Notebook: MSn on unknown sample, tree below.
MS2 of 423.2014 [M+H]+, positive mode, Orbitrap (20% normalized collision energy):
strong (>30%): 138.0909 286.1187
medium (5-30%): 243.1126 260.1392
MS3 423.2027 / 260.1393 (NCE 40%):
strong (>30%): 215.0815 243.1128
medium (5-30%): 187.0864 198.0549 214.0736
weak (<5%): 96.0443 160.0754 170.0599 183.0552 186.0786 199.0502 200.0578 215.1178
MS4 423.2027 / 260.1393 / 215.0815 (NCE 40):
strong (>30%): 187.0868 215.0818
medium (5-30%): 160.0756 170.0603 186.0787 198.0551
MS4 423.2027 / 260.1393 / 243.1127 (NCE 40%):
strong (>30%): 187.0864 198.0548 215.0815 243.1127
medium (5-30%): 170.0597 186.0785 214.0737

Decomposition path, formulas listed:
C23H27N4O4+, minus C9H9NO2 gives C14H18N3O2+, minus C2H7N gives C12H11N2O2+
C23H27N4O4+, minus C9H9NO2 gives C14H18N3O2+, minus H3N gives C14H15N2O2+
FORMULA	C23H26N4O4
SMILES	CCOc1ccc(-c2ccc(=O)n(CCNC(=O)Nc3cc(C)ccc3OC)n2)cc1
